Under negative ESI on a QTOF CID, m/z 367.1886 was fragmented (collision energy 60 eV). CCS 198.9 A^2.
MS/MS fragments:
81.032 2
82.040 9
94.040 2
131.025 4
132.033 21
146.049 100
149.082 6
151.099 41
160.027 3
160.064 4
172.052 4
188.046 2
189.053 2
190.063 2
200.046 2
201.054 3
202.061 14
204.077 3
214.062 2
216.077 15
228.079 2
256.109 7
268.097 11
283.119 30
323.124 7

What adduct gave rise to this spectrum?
[M-H]-
Monoisotopic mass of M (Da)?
368.1961
Q: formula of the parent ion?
C19H23N6O2-
What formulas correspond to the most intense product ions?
216.077 C11H10N3O2-; 202.061 C10H8N3O2-; 151.099 C7H11N4-
Interpret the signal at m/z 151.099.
C7H11N4-
The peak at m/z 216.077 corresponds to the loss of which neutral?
C8H13N3
MolecularFormula:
C19H24N6O2
Number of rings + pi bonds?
11
What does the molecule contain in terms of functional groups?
amide, benzene ring, piperidine, imidazole
Structure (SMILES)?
CC(C)n1cnnc1C1CCCN(C(=O)c2ccc3[nH]c(=O)n(C)c3c2)C1
